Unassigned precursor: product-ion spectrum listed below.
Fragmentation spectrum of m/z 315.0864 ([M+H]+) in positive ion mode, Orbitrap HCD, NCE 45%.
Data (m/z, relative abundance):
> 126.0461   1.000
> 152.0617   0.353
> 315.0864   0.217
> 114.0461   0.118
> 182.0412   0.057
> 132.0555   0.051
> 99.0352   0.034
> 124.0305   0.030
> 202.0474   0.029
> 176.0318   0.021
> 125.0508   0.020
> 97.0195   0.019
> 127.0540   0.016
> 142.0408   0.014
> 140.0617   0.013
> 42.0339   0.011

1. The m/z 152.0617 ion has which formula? C7H7FN3+
2. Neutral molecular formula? C13H10F4N4O
3. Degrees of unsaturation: 9
4. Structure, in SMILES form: Fc1cncnc1N1CC(Oc2ccnc(C(F)(F)F)c2)C1
